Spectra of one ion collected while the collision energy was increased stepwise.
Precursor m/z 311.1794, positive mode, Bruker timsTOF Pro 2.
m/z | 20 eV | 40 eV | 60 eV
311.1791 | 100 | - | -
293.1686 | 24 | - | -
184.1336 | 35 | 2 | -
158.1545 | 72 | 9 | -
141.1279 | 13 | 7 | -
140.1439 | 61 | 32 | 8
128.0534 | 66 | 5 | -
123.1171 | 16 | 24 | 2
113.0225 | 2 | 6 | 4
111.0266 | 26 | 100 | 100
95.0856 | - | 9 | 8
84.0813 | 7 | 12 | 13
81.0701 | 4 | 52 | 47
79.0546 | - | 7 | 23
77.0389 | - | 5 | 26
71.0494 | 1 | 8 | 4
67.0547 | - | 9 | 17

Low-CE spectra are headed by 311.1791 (C16H27N2O2S+); high-CE spectra are headed by 111.0266 (C6H7S+).
ADDUCT: [M+H]+
FRAGMENTS: 293.1686 C16H25N2OS+, 184.1336 C10H18NO2+, 158.1545 C9H20NO+, 141.1279 C9H17O+, 140.1439 C9H18N+, 128.0534 C6H10NS+, 123.1171 C9H15+, 111.0266 C6H7S+
FORMULA: C16H26N2O2S
NAME: 2-(hydroxymethyl)-2-(2-methylpropyl)-N-[2-(thiophen-3-yl)ethyl]pyrrolidine-1-carboxamide
SMILES: CC(C)CC1(CO)CCCN1C(=O)NCCc1ccsc1
